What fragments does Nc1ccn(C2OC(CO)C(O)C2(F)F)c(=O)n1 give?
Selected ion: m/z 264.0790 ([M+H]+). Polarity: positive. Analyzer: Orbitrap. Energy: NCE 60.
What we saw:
51.0040 2 CHF2+
59.0291 9 C3H4F+
69.0446 8 C3H5N2+
79.0353 2 C3H5F2+
87.0239 3 C4H4FO+
94.0399 3 C4H4N3+
95.0239 18 C4H3N2O+
112.0505 100 C4H6N3O+
